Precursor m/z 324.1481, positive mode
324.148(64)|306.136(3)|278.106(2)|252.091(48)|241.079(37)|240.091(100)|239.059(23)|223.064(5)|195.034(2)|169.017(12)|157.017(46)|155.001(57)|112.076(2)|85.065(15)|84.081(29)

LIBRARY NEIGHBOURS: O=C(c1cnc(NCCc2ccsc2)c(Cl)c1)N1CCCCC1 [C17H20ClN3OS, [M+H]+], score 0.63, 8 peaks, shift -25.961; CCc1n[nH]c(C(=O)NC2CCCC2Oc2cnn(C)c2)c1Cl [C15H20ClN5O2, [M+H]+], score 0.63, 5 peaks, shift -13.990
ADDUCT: [M+H]+
FORMULA: C16H22ClN3O2
DIAGNOSTIC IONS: 84.081 = tetrahydropyridinium (piperidine type)
SMILES: C1CCCN(C(=O)c2cnc(NCC3CCCO3)c(Cl)c2)C1
INSTRUMENT: Bruker timsTOF Pro 2
COLLISION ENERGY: 40 eV
CCS: 179.2
